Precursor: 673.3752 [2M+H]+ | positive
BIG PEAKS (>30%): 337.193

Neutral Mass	336.1838
Formula	C21H24N2O2
Rdbe	11
Instrument	Bruker timsTOF Pro 2
Collision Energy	20 eV
Ccs	261.7
